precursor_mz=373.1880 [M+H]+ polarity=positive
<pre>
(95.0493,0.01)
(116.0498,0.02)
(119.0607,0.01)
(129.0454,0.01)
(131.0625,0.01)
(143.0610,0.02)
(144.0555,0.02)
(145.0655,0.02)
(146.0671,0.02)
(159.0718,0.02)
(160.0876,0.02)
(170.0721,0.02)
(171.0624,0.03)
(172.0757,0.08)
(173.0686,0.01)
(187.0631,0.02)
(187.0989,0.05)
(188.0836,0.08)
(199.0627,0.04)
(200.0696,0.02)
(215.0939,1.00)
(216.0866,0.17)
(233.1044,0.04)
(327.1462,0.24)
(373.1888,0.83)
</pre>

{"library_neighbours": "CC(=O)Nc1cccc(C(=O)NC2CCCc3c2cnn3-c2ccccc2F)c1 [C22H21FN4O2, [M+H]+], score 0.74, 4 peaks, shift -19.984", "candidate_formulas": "C12H21F5N8 (-0.6 ppm), C16H33FO4S2 (+0.8 ppm), C19H24N4O4 (+2.6 ppm), C17H29FN4S2 (-2.8 ppm), C14H33ClN4OS2 (+6.2 ppm); 70 CHNOPSFCl formulas within 10 ppm", "formula": "C19H24N4O4", "fragments": "327.1462 C17H19N4O3+, 233.1044 C11H13N4O2+, 215.0939 C11H11N4O+, 188.0836 C10H10N3O+, 187.0989 C10H11N4+", "neutral_losses": "C2H6O (ethanol) to 327.1462", "groups": "ester, amide, pyridine, pyrazole", "smiles": "CCOC(=O)C1CCC(NC(=O)c2cc(C3CC3)nc3c2c(=O)[nH]n3C)C1", "instrument": "Bruker timsTOF Pro 2", "collision_energy": "stepped 20/40/60 eV", "ccs": "191.9"}
